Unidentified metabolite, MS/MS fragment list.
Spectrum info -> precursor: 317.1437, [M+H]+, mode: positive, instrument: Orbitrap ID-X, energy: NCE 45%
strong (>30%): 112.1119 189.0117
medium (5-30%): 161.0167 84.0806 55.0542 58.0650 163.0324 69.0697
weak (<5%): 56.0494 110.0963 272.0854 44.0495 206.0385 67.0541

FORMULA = C16H20N4OS
SMILES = CCN1CCC(NC(=O)c2cnc(-c3ccccn3)s2)CC1
